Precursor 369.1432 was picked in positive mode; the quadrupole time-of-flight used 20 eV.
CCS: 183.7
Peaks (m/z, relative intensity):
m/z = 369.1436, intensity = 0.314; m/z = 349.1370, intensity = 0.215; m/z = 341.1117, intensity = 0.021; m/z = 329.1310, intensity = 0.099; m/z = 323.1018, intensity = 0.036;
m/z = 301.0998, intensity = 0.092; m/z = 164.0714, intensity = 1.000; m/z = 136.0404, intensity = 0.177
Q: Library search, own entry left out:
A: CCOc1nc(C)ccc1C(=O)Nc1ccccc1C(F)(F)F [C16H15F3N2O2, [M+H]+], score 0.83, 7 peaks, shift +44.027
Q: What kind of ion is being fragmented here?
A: [M+H]+
Q: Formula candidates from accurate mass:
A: C10H18F2N8O5 (-2.4 ppm), C18H19F3N2O3 (+3.1 ppm), C13H26ClN4O4P (-5.7 ppm); 102 CHNOPSFCl formulas within 10 ppm
Q: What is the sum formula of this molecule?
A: C18H19F3N2O3
Q: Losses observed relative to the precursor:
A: FH (hydrogen fluoride) to 349.1370
Q: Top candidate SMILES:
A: CCOc1ccc(NC(=O)c2ccc(C)nc2OCC)c(C(F)(F)F)c1
